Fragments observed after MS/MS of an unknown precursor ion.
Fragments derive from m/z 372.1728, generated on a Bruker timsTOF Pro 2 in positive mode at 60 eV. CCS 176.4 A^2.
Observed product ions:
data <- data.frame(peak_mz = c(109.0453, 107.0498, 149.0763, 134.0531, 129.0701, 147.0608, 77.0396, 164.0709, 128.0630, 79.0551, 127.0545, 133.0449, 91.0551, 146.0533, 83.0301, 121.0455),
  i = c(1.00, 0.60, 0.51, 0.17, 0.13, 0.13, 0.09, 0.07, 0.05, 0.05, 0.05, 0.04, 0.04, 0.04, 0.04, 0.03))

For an [M+H]+ ion, the uncharged species has mass 372.1728 - 1.0073 = 371.1655 Da.
Mass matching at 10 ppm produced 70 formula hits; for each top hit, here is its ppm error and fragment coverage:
C17H23F2N3O4 -0.4 ppm, 100%
C13H22FN9OS +0.9 ppm, 100%
C18H27FNO4P -1.8 ppm, 100%
C20H22FN3O3 +2.7 ppm, 100%
C20H22FN3O3 and C17H23F2N3O4 explain the fragments about equally well. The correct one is C20H22FN3O3 (+2.7 ppm, RDBE 11).
Key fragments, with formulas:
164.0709 C9H10NO2+, loss of C11H13FN2O
149.0763 C10H10F+, loss of C10H13N3O3
147.0608 C10H8F+, loss of C10H15N3O3
134.0531 C9H7F+, loss of C11H16N3O3
129.0701 C10H9+, loss of C10H14FN3O3
127.0545 C10H7+, loss of C10H16FN3O3
109.0453 C7H6F+, loss of C13H17N3O3; fluorobenzyl
So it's NC(=O)COc1cccc(CNC(=O)N2CCCC2c2cccc(F)c2)c1, which fits C20H22FN3O3.
